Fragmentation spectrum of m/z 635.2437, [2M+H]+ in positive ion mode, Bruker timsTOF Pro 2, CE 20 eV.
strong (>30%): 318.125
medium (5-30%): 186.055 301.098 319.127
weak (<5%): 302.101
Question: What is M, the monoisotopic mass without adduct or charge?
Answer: 317.1176
Question: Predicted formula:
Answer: C16H16FN3O3
Question: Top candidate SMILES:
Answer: Cn1cc(C(=O)N2CC(F)CC2C(N)=O)c2ccccc2c1=O
Question: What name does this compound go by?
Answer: (2S,4R)-4-fluoro-1-(2-methyl-1-oxo-1,2-dihydroisoquinoline-4-carbonyl)pyrrolidine-2-carboxamide
